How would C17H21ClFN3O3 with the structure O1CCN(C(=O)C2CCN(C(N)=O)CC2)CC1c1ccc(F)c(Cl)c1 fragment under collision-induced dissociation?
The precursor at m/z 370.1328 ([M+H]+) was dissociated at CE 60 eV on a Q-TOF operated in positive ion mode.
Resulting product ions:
70.0291 35 C3H4NO+
82.0652 19 C5H8N+
94.0653 12 C6H8N+
110.0611 20
121.0461 16 C8H6F+
134.0540 16
135.0493 17 C8H6FN+
138.0917 13 C8H12NO+
143.0064 100 C7H5ClF+
146.0530 22 C10H7F+
148.0567 45 C9H7FN+
155.0073 16 C8H5ClF+
157.0220 22 C8H7ClF+
161.0646 21 C10H8FN+
171.0257 15
172.0325 16 C8H8ClFN+
180.0018 29 C9H4ClFN+
198.0481 13 C10H10ClFN+
216.0602 34 C10H12ClFNO+
310.1009 33 C16H18ClFNO2+
